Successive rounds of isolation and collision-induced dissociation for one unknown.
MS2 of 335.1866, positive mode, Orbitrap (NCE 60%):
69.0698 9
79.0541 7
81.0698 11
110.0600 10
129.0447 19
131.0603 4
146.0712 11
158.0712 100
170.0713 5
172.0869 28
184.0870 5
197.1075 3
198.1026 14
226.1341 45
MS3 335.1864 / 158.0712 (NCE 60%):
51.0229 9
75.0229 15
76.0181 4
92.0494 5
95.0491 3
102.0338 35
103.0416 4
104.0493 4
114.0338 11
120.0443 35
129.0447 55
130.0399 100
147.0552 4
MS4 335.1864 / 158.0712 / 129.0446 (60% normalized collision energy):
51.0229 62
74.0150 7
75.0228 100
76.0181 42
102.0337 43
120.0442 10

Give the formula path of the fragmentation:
C20H23N4O+, minus C11H15NO gives C9H8N3+, minus CH3N gives C8H5N2+
adduct: [M+H]+
formula: C20H22N4O
smiles: Cc1cccnc1OCC1CCN(c2ncnc3ccccc23)CC1
